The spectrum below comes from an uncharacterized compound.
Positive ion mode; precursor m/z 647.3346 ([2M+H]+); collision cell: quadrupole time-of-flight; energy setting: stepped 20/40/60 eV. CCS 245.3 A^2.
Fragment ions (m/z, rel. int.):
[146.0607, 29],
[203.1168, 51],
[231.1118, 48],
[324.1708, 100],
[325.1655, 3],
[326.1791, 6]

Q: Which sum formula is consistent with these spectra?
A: C19H21N3O2
Q: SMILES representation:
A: CC(C)(NC(=O)C1CC1c1cccnc1)C(=O)Nc1ccccc1
Q: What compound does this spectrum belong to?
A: 2-methyl-N-phenyl-2-{[2-(pyridin-3-yl)cyclopropyl]formamido}propanamide
